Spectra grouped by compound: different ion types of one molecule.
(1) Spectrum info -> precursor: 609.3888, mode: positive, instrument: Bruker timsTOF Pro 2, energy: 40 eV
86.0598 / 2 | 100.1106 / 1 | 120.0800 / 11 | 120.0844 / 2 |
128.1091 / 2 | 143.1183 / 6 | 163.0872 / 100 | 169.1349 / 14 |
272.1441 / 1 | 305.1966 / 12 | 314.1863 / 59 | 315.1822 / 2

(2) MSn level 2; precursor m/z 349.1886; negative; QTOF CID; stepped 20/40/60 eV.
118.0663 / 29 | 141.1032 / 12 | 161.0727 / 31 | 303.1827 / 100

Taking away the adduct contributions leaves 304.1908 from 609.3888 as [2M+H]+; 304.1904 from 349.1886 as [M+HCOO]-.
Q: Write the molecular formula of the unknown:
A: C16H24N4O2
Q: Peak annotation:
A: from the [M+HCOO]- precursor, 303.1827 C16H23N4O2-; 161.0727 C9H9N2O-; 141.1032 C7H13N2O-; 118.0663 C8H8N-
Q: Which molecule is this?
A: 1-{1-[4-(carbamoylamino)phenyl]ethyl}-3-cyclohexylurea
Q: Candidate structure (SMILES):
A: CC(NC(=O)NC1CCCCC1)c1ccc(NC(N)=O)cc1
